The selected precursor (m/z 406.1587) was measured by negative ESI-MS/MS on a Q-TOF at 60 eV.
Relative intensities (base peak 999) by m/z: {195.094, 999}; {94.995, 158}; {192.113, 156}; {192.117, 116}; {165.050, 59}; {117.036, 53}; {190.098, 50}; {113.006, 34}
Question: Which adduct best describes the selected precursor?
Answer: [M-H]-
Question: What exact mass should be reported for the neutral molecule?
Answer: 407.1667
Question: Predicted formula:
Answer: C23H25N3O2S
Question: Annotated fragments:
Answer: 192.113 C10H14N3O-, 190.098 C10H12N3O-, 94.995 C5H3S-
Question: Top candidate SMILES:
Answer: O=C(NC1CCCN(C(=O)Cc2ccccc2)C1)c1cccn1Cc1cccs1
